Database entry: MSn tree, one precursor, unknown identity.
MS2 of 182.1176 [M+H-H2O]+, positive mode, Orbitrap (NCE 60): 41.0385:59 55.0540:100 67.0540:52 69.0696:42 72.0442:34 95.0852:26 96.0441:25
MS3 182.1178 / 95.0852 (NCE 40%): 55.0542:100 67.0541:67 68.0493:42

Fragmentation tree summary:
C10H16NO2+, minus C3H5NO2 gives C7H11+
FORMULA: C10H17NO3
SMILES: C1(=O)CC(C(=O)O)CC(CC(C)C)N1
